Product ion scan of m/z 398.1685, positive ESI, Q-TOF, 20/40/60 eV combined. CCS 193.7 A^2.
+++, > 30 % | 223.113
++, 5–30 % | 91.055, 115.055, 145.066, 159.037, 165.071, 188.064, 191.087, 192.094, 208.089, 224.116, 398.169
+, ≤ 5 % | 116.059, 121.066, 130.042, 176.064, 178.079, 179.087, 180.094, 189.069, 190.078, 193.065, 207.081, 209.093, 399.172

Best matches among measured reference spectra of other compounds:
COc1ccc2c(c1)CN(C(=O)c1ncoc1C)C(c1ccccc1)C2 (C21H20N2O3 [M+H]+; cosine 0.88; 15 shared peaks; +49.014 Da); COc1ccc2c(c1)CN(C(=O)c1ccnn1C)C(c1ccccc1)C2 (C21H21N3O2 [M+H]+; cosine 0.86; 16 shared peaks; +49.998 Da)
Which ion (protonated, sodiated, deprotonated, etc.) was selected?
[M+H]+
Possible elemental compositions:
C20H26F2NO3P (-1.5 ppm), C22H21F2N3O2 (+2.6 ppm), C16H24ClN7O3 (-4.3 ppm), C13H27N5O7S (-4.8 ppm), C18H30Cl2FNO3 (+6.4 ppm); 108 CHNOPSFCl formulas within 10 ppm
Proposed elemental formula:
C22H21F2N3O2
Q: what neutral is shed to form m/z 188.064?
C15H14O
Compound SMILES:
COc1ccc2c(c1)CN(C(=O)c1ccn(CC(F)F)n1)C(c1ccccc1)C2
